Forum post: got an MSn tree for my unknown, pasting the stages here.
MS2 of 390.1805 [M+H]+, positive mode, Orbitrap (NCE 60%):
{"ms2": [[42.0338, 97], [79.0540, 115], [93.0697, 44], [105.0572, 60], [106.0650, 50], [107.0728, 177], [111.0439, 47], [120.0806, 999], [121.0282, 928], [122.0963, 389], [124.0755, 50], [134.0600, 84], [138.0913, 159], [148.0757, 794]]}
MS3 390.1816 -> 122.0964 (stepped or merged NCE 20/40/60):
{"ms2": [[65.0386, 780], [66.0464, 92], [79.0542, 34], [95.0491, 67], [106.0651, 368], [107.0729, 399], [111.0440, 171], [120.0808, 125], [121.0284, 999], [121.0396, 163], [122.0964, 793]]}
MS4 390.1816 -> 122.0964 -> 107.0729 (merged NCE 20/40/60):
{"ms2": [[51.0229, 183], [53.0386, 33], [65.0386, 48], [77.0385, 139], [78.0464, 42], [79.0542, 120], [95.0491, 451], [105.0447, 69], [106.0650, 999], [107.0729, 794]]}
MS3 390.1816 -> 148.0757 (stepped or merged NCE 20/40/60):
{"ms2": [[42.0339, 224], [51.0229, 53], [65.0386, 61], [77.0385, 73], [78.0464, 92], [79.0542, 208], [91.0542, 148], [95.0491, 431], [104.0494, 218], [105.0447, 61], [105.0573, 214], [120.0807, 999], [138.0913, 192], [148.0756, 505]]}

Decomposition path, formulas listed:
C23H24N3O3+ -(C15H12N2O3)-> C8H12N+ -(CH3)-> C7H9N+
C23H24N3O3+ -(C14H14N2O2)-> C9H10NO+
FORMULA: C23H23N3O3
CLASS: Benzene and substituted derivatives / Anilides
SMILES: O=C(Nc1cc(NC(=O)c2cccc(N(C)C)c2)ccc1C)c1ccc(O)cc1
